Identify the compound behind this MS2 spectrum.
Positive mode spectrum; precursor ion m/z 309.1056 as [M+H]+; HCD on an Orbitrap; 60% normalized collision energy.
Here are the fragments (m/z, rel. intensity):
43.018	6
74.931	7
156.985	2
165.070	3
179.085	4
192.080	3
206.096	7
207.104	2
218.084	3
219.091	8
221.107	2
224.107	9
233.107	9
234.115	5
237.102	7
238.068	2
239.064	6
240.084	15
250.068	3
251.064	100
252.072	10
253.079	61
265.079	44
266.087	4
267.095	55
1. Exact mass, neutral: 308.0983
2. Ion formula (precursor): C18H17N2OS+
3. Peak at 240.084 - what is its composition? C15H14NS+
4. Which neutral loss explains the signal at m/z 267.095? C2H2O
5. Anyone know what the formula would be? C18H16N2OS
6. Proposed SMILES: CC(=O)CSc1nc2c(c(-c3ccccc3)c1C#N)CCC2
7. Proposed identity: 2-[(2-oxopropyl)sulfanyl]-4-phenyl-6,7-dihydro-5H-cyclopenta[b]pyridine-3-carbonitrile
